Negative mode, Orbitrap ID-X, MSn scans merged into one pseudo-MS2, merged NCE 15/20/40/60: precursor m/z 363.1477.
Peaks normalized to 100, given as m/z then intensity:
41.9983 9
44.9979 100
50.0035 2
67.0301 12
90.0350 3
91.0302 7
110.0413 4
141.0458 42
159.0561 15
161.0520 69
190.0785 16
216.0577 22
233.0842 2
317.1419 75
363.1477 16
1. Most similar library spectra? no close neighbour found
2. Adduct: [M+HCOO]-
3. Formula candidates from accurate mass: C16H19FN4O2 (+0.9 ppm), C11H22F4N4S (-2.0 ppm), C8H23FN6O4S (+3.0 ppm); 17 CHNOPSFCl formulas within 5 ppm
4. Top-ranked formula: C16H19FN4O2
5. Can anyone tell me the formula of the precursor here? C17H20FN4O4-
6. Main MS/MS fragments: 317.1419 C16H18FN4O2-, 161.0520 C9H6FN2-, 141.0458 C9H5N2-
7. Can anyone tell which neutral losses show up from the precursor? CH2O2 (formic acid from the adduct) to 317.1419
8. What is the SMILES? CC1(NC(=O)NCc2ccc(-n3ccnc3)c(F)c2)CCOC1
